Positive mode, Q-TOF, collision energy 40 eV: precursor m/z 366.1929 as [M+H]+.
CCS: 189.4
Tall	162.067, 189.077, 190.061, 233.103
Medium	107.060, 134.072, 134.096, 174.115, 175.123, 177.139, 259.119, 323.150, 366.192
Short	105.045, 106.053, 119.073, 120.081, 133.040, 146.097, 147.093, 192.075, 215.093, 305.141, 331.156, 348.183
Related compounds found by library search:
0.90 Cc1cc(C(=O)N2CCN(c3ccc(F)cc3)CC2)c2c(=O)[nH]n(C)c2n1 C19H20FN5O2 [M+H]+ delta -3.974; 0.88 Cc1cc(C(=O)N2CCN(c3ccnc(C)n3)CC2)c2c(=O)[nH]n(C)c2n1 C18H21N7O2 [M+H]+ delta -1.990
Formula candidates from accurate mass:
C20H23N5O2 (+1.2 ppm), C14H28ClN5O4 (+7.2 ppm), C17H27N5O2S (-8.0 ppm); 42 CHNOPSFCl formulas within 10 ppm
Formula:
C20H23N5O2
Give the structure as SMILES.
Cc1cccc(N2CCN(C(=O)c3cc(C)nc4c3c(=O)[nH]n4C)CC2)c1
